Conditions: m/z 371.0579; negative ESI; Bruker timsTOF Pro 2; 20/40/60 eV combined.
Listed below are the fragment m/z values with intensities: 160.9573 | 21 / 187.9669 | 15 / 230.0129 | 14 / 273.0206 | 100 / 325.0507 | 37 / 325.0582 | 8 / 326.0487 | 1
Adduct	[M+HCOO]-
Candidate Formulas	C15H16Cl2N2O2 (+2.5 ppm), C8H18ClF2N2O5P (-4.0 ppm), C10H10N6O7 (-4.3 ppm), C8H17F2O9P (+5.7 ppm), C9H18F3O5PS (+9.9 ppm); 102 CHNOPSFCl formulas within 10 ppm
Formula	C15H16Cl2N2O2
Groups	urea; benzene ring; aryl chloride; alkyne
Smiles	Clc1ccc2c(c1Cl)OCCCC2NC(=O)NCCC#C
